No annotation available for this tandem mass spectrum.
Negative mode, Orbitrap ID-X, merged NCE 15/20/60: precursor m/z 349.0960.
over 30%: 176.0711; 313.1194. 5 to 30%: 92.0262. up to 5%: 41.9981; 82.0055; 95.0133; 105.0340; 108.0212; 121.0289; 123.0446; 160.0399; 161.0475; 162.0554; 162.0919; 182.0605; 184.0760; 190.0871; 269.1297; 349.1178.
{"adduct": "[M+Cl]-", "neutral_mass": "314.1267", "precursor_ion": "C17H18ClN2O4-", "fragments": "313.1194 C17H17N2O4-, 176.0711 C10H10NO2-", "neutral_losses": "ClH (hydrogen chloride) to 313.1194", "formula": "C17H18N2O4", "rdbe": "10", "groups": "carboxylic acid, amide, benzene ring, pyridine", "smiles": "CC(C)(NC(=O)c1cccc(OCc2cccnc2)c1)C(=O)O"}
